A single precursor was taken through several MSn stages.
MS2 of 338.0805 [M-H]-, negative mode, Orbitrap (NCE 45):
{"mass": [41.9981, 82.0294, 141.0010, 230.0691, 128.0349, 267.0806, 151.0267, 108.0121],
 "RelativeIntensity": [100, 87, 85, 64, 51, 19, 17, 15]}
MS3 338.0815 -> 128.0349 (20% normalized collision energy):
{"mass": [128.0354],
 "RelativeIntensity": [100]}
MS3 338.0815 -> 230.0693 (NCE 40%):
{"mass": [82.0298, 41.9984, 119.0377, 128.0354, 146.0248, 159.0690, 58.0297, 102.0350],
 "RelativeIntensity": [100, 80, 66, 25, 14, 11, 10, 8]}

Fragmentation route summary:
C14H16N3O5S- -(C2H6NO2S)-> C12H10N2O3-
{"formula": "C14H17N3O5S", "smiles": "CN(C)S(=O)(=O)c1ccc(C(=O)NC2CCC(=O)NC2=O)cc1"}
